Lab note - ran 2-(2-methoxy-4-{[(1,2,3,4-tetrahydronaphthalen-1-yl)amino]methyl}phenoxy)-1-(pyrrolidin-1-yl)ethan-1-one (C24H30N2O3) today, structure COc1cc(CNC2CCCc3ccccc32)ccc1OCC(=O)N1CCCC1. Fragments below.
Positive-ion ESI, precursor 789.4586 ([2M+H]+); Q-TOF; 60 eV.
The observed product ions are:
m/z 84.0812(130) <C5H10N+>, 112.0762(929) <C6H10NO+>, 131.0864(75) <C10H11+>, 248.1287(999) <C14H18NO3+>
